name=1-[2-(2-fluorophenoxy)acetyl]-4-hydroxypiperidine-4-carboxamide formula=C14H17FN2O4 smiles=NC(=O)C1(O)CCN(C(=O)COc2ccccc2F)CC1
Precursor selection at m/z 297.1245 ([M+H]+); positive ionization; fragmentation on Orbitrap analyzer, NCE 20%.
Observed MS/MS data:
297.124 999
279.114 46
252.103 563
250.087 33
185.092 25
170.061 156
168.089 24
157.097 135
145.097 51
143.081 63
138.055 83
127.086 213
126.079 23
125.071 56
125.040 37
110.060 103
109.076 372
100.076 30
98.060 158
